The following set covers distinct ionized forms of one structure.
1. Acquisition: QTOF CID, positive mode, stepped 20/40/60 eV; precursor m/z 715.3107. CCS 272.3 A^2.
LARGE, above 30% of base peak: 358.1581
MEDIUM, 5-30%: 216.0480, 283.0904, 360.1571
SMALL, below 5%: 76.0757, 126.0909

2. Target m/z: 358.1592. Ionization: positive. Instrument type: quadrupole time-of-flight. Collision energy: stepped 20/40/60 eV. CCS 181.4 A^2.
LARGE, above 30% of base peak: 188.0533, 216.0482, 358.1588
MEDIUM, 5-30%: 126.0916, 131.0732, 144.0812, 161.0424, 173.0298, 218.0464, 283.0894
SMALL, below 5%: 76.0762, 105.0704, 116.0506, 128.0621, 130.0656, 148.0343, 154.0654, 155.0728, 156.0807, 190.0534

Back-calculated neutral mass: 357.1517 from 715.3107 as [2M+H]+, 357.1519 from 358.1592 as [M+H]+.
- Which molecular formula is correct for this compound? C19H23N3O2S
- Give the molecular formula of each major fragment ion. from the [2M+H]+ precursor, 358.1581 C19H24N3O2S+; 283.0904 C16H15N2OS+; 216.0480 C12H10NOS+; 126.0909 C7H12NO+
- Compound: 4-[(4aS,7aR)-4-methyl-octahydropyrrolo[3,4-b][1,4]oxazine-6-carbonyl]-2-(2,4-dimethylphenyl)-1,3-thiazole
- Translate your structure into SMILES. Cc1ccc(-c2nc(C(=O)N3CC4OCCN(C)C4C3)cs2)c(C)c1
